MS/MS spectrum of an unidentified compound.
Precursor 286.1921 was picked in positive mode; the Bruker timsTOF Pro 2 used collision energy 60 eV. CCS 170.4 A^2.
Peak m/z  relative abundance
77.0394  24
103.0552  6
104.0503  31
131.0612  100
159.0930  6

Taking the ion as [M+H]+, the neutral mass is 286.1921 - 1.0073 = 285.1848 Da.
We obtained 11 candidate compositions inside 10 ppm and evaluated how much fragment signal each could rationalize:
C14H24FN3O2 -1.5 ppm, 14%
C17H23N3O +2.5 ppm, 100%
C15H28NO2P -3.3 ppm, 14%
C10H20FN9 +7.9 ppm, 36%
The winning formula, C17H23N3O, shows a +2.5 ppm deviation and RDBE 8.
Main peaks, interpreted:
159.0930 C10H11N2+, loss of C7H13NO
131.0612 C8H7N2+, loss of C9H17NO
77.0394 C6H5+, loss of C11H19N3O; phenyl
Cleaved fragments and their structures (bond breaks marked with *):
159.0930 *Cc1nn(CC)c2ccccc12
The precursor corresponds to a C17H23N3O species with structure CCn1nc(CN2CCC3(CCO3)CC2)c2ccccc21.
